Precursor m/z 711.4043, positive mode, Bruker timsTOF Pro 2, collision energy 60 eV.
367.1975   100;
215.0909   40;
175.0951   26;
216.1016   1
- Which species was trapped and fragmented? [2M+Na]+
- Identify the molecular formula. C16H24N8O
- Fragment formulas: 367.1975 C16H24N8NaO+, 215.0909 C9H12N4NaO+, 175.0951 C7H12N4Na+
- Top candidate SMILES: O=C(Nc1ncn(C2CCCCC2)n1)N1CCCC(n2cncn2)C1
